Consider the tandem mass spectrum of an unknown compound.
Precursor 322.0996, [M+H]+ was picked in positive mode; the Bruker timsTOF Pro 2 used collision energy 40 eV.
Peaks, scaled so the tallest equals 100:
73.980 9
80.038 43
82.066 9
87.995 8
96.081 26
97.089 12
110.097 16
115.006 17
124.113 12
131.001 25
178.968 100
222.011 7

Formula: C12H20ClN3O3S
Smiles: CCC1(CO)CCCN(S(=O)(=O)c2c(Cl)cnn2C)C1
